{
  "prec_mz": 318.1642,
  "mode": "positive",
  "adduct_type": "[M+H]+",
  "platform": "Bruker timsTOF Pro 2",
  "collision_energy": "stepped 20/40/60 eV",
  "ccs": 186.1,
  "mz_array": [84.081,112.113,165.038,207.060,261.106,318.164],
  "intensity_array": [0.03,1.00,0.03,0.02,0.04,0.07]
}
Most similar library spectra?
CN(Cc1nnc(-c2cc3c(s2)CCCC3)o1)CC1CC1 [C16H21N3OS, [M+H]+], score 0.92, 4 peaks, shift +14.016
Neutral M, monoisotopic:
317.1562
Elemental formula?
C17H23N3OS
Which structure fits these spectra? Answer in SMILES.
CCN(Cc1nnc(-c2cc3c(s2)CCCC3)o1)CC1CC1
